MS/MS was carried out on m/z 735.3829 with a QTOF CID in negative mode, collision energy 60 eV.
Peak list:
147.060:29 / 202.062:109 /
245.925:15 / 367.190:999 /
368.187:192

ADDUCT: [2M-H]-
NEUTRAL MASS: 368.1961
FORMULA: C19H24N6O2
FRAGMENTS: 202.062 C10H8N3O2-
GROUPS: amide, piperidine, pyrazole, pyrimidine
SMILES: Cc1nc2cc(=O)[nH]n2c(C)c1CC(=O)N1CCC(Cn2cccn2)CC1
